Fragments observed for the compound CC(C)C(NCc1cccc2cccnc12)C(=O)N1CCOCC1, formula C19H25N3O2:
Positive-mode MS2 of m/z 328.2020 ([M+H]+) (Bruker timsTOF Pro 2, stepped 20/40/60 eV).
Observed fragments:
115.0545   5, 116.0511   2 "C8H6N+", 141.0576   5 "C10H7N+", 142.0657   100 "C10H8N+", 213.1390   36 "C14H17N2+", 328.2026   28 "C19H26N3O2+"
